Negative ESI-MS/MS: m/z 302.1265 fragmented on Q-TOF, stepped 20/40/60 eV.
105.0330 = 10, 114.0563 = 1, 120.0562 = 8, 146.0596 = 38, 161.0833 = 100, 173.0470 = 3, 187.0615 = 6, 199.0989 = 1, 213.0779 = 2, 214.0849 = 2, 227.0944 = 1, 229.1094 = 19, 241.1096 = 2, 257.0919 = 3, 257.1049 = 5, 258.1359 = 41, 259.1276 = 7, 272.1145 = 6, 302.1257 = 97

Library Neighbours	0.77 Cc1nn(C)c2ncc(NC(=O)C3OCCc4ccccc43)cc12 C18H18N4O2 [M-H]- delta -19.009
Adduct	[M-H]-
Formula	C14H17N5O3
Fragments	272.1145 C13H14N5O2-, 258.1359 C13H16N5O-, 257.1049 C13H13N4O2-, 229.1094 C12H13N4O-, 187.0615 C9H7N4O-, 173.0470 C8H5N4O-, 161.0833 C8H9N4-
Smiles	Cc1nn(C)c2ncc(NC(=O)NC3(C)CCOC3=O)cc12
